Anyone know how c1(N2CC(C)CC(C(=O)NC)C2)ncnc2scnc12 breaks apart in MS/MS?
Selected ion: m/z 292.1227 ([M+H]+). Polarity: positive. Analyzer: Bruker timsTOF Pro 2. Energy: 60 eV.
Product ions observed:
m/z | rel. int. | ion
191.0391 | 271 | C8H7N4S+
177.0237 | 168 | C7H5N4S+
166.0314 | 189 | 
165.0237 | 999 | C6H5N4S+
164.0282 | 158 | C7H6N3S+
154.0074 | 288 | 
153.0236 | 497 | C5H5N4S+
152.0222 | 220 | 
138.0124 | 222 | C5H4N3S+
137.0052 | 328 | 
135.9969 | 408 | C5H2N3S+
126.9965 | 192 | 
126.0125 | 114 | 
111.0018 | 108 | 
108.9862 | 242 | 
79.0549 | 140 | C6H7+
Ion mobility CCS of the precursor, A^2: 164.6
